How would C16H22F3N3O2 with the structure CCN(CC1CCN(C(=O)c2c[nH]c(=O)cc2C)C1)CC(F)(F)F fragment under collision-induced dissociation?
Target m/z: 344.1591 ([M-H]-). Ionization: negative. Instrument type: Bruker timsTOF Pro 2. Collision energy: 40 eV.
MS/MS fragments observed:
big peaks, >30%:
203.083 [C11H11N2O2-], 217.099 [C12H13N2O2-], 246.125 [C13H16N3O2-], 324.154 [C16H20F2N3O2-], 344.160 [C16H21F3N3O2-]
mid-size peaks, 5-30%:
107.038 [C6H5NO-], 135.033 [C7H5NO2-], 163.051 [C8H7N2O2-], 274.157 [C15H20N3O2-], 284.141 [C16H18N3O2-], 304.148 [C16H19FN3O2-]
small peaks, <5%:
260.141 [C14H18N3O2-]
Collision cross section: 182.8
